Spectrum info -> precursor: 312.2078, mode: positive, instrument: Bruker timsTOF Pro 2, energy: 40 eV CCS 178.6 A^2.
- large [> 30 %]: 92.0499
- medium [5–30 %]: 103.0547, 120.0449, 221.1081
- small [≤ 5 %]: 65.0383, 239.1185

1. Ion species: [M+H]+
2. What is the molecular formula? C19H25N3O
3. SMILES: CCN(CC)C(CNC(=O)c1cccc(C)n1)c1ccccc1
4. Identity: N-[2-(diethylamino)-2-phenylethyl]-6-methylpyridine-2-carboxamide
